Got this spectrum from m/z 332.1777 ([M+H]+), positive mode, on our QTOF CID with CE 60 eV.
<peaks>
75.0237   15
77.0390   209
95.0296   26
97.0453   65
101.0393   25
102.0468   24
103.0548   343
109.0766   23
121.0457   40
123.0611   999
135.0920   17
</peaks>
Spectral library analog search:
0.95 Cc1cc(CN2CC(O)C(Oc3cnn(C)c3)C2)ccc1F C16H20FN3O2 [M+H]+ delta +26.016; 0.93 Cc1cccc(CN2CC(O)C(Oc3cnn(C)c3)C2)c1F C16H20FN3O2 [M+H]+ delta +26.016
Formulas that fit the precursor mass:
C15H23F2N3O3 (-1.0 ppm), C18H22FN3O2 (+2.5 ppm), C15H26ClF4N (+4.3 ppm), C10H26FN5O4S (+4.4 ppm), C16H21F4N3 (+9.9 ppm); 38 CHNOPSFCl formulas within 10 ppm
Assigned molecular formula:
C18H22FN3O2
Interpret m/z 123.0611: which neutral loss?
C10H15N3O2
Double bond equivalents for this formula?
9
Suggested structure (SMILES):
Cc1ccc(F)cc1CN1CC(C(=O)O)C(c2cnn(C)c2C)C1
What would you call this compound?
(3R,4S)-4-(1,5-dimethyl-1H-pyrazol-4-yl)-1-[(5-fluoro-2-methylphenyl)methyl]pyrrolidine-3-carboxylic acid
